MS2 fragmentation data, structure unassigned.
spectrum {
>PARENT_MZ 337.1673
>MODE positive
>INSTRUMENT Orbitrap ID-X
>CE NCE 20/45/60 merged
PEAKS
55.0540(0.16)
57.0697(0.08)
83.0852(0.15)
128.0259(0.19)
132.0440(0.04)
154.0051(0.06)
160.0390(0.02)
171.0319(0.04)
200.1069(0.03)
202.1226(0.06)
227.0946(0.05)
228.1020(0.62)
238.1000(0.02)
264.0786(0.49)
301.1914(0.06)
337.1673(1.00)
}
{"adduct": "[M+H]+", "formula": "C18H25ClN2O2", "groups": "amide, benzene ring, aryl chloride", "smiles": "CC(C)CNC(=O)c1ccc(Cl)c(NC(=O)CC2CCCC2)c1"}
